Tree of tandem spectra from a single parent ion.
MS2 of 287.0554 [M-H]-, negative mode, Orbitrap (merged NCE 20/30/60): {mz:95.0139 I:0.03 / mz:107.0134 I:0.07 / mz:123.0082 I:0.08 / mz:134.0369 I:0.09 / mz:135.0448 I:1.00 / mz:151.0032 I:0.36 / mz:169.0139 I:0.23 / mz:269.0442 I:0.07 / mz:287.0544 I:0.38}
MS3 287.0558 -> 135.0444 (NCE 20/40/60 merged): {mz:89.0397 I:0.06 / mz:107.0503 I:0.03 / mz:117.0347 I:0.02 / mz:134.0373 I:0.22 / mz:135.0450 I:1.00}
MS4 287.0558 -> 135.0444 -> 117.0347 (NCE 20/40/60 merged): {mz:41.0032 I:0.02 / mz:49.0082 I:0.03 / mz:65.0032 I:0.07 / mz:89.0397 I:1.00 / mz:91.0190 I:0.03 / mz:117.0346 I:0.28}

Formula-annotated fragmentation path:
C15H11O6- -(C7H4O4)-> C8H7O2- -(H2O)-> C8H5O-
Deduce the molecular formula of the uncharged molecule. C15H12O6. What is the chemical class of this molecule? Chalcones and dihydrochalcones. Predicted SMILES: O=C(C=Cc1ccc(O)c(O)c1)c1ccc(O)c(O)c1O. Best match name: Okanin.
